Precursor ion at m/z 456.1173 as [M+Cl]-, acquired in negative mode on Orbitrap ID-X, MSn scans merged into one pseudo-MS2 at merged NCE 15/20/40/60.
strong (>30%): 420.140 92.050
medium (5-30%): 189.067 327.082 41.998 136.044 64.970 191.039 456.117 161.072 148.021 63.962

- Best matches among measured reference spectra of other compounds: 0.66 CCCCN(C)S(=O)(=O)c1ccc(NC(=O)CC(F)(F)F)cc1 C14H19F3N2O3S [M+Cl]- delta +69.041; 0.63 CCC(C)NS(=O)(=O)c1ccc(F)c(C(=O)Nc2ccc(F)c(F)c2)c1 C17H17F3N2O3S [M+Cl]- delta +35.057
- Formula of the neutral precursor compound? C20H24FN3O4S
- Notable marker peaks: 41.998 = cyanate
- Proposed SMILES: CCN(CC)S(=O)(=O)c1cc(C(=O)NC(C)C(=O)Nc2ccccc2)ccc1F
